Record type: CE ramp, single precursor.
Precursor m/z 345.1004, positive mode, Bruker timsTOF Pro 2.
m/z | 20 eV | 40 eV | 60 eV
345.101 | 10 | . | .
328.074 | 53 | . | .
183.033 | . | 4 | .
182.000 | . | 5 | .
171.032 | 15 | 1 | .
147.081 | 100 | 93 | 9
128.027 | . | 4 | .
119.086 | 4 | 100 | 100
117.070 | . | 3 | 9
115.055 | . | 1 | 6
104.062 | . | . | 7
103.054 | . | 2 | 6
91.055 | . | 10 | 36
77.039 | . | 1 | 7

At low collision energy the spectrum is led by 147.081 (C10H11O+); at high energy, 119.086 (C9H11+) takes over.
Q: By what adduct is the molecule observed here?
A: [M+H]+
Q: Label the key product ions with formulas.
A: 328.074 C18H15ClNO3+; 171.032 C7H8ClN2O+; 147.081 C10H11O+; 119.086 C9H11+; 91.055 C7H7+
Q: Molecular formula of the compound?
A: C18H17ClN2O3
Q: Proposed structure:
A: Cc1cc2c(cc1C)C(C(=O)Nc1cc(C(N)=O)ccc1Cl)CO2
